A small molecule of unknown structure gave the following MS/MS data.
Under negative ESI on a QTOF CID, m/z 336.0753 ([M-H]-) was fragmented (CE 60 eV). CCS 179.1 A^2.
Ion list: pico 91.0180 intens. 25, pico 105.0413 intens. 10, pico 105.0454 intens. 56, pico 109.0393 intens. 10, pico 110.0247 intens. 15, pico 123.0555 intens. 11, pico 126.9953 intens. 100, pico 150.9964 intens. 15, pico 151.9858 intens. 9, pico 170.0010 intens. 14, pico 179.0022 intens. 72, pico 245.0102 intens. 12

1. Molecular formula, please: C15H16ClN3O4
2. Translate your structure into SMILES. COC1CC(c2nc(C)no2)N(C(=O)c2ccc(Cl)cc2O)C1
